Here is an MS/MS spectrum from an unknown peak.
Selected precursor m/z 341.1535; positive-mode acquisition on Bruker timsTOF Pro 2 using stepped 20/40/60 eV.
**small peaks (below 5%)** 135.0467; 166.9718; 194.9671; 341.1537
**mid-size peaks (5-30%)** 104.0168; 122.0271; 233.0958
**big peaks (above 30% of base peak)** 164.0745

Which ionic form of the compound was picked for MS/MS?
[M+H]+
Which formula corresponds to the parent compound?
C16H24N2O4S
Suggested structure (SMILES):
Cc1cccc(OCCNC(=O)N2CCC(C)S(=O)(=O)CC2)c1
